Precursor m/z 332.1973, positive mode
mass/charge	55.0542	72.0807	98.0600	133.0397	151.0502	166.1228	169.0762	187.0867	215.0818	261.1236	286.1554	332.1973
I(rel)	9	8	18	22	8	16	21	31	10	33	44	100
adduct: [M+H]+
neutral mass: 331.1896
formula: C18H25N3O3
neutral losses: C2H6O (ethanol) to 286.1554, C4H9N (pyrrolidine) to 261.1236
smiles: CCOC(=O)c1cccnc1N1CCC(C(=O)N2CCCC2)CC1
name: ethyl 2-[4-(pyrrolidine-1-carbonyl)piperidin-1-yl]pyridine-3-carboxylate
instrument: Orbitrap ID-X
collision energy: stepped or merged NCE 20/30/60
